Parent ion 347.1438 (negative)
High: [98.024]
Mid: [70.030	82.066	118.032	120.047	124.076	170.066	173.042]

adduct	[M-H]-
neutral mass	348.1508
formula	C18H24N2O3S
groups	amide, lactam, methoxy, thioether, benzene ring
smiles	COc1ccc(CN2CC(C(=O)NC3CCSCC3)CC2=O)cc1
instrument	Bruker timsTOF Pro 2
collision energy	60 eV
ccs	189.6
